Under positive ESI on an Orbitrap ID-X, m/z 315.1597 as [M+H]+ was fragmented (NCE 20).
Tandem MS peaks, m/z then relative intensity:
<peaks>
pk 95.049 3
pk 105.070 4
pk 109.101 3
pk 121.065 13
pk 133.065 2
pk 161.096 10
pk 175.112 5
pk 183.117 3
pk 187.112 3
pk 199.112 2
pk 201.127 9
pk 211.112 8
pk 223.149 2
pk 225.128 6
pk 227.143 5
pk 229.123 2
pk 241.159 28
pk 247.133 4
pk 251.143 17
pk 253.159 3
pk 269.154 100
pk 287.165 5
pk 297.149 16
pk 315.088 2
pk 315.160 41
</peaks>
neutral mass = 314.1518
precursor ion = C19H23O4+
formula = C19H22O4
smiles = C1(=O)C(c2ccoc2)OCC12C(C)CCC1C(C)=CC(=O)CC12
name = cis-Dehydrocrotonin
